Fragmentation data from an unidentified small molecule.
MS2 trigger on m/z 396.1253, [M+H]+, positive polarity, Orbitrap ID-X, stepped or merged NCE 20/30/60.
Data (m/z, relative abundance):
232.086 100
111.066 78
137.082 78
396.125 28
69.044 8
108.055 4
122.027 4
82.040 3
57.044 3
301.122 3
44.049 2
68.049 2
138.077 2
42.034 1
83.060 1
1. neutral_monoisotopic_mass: 395.1183
2. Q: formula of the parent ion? C17H23ClN5O2S+
3. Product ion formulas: 232.086 C7H14N5O2S+, 137.082 C6H9N4+, 111.066 C4H7N4+
4. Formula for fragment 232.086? C7H14N5O2S+
5. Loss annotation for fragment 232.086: C10H9Cl
6. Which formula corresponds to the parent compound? C17H22ClN5O2S
7. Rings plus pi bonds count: 9
8. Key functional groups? aniline nitrogen, sulfonamide, benzene ring, aryl chloride
9. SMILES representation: CC(NS(C)(=O)=O)c1nnc(N2CC=C(c3cccc(Cl)c3)CC2)n1C
